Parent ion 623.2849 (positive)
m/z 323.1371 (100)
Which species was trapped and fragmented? [2M+Na]+
Which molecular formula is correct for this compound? C17H20N2O3
Which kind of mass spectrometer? Bruker timsTOF Pro 2
Which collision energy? 20/40/60 eV combined
Collision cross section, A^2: 245.8
